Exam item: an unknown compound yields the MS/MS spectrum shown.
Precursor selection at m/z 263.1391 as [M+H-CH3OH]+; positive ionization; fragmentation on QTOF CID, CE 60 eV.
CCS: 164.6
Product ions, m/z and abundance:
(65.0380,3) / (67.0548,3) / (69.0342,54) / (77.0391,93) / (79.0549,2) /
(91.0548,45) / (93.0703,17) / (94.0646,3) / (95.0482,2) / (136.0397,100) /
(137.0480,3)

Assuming [M+H-CH3OH]+, what neutral mass results? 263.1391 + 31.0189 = 294.1580 Da.
Got 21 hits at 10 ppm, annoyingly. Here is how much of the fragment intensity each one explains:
C15H22N2O4 +0.3 ppm, 100%
C8H22N8O2S -2.1 ppm, 100%
C9H23N6O3P +3.8 ppm, 69%
C8H19FN8O3 +5.5 ppm, 69%
C11H18N8O2 +9.4 ppm, 99%
Tied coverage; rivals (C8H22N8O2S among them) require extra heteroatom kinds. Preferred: C15H22N2O4, +0.3 ppm, RDBE 6.
Given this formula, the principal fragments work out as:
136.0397 C7H6NO2+, loss of C7H13NO
94.0646 C6H8N+, loss of C8H11NO3
93.0703 C7H9+, loss of C7H10N2O3
91.0548 C7H7+, loss of C7H12N2O3
77.0391 C6H5+, loss of C8H14N2O3
69.0342 C4H5O+, loss of C10H14N2O2
Answer: methyl 2-{[(5-cyclopropyl-1,2-oxazol-3-yl)formamido]methyl}-4-methylpentanoate; C15H22N2O4; COC(=O)C(CNC(=O)c1cc(C2CC2)on1)CC(C)C
